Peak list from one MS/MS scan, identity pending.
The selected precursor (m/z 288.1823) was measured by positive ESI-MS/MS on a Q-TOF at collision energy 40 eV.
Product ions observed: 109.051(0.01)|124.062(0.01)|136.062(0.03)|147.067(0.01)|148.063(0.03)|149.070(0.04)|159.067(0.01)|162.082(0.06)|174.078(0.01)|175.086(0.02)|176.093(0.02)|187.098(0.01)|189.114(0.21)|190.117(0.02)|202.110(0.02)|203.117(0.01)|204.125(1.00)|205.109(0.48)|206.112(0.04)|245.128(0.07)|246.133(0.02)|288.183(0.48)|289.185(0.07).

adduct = [M+H]+
neutral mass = 287.1746
precursor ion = C15H22N5O+
fragments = 245.128 C12H15N5O+, 205.109 C10H13N4O+, 204.125 C10H14N5+, 189.114 C10H13N4+, 136.062 C5H6N5+
formula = C15H21N5O
rdbe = 8
groups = aniline nitrogen; pyrimidine
smiles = CC(C)Cc1nc(-c2cnc(C3CCCC3)nc2N)no1
